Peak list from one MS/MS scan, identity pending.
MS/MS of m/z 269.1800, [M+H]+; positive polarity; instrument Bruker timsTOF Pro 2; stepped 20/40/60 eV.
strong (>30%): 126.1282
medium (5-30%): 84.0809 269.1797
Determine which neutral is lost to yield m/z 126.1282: C5H9N3S
Give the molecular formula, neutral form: C13H24N4S
2D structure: CC1CCN(CCSc2nncn2C(C)C)CC1
